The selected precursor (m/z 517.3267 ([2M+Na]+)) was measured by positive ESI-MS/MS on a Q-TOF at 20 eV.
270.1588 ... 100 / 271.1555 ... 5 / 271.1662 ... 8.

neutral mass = 247.1685
formula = C14H21N3O
fragments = 270.1588 C14H21N3NaO+
rdbe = 6
